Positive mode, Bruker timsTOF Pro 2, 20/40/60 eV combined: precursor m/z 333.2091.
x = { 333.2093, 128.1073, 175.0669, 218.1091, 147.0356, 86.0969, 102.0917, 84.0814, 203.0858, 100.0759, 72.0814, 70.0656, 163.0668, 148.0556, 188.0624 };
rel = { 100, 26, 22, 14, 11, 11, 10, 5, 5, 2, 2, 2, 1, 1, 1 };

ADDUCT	[M+H]+
NEUTRAL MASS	332.2012
PRECURSOR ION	C18H26FN4O+
FRAGMENTS	218.1091 C12H13FN3+, 175.0669 C10H8FN2+, 147.0356 C8H4FN2+, 128.1073 C7H14NO+, 102.0917 C5H12NO+, 86.0969 C5H12N+, 84.0814 C5H10N+
DIAGNOSTIC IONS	100.0759 = methylene-morpholinium
FORMULA	C18H25FN4O
RDBE	8
GROUPS	tertiary amine, aniline nitrogen, nitrile, benzene ring, piperazine, morpholine, aryl fluoride
SMILES	CCN1CCOC(CN2CCN(c3ccc(F)cc3C#N)CC2)C1
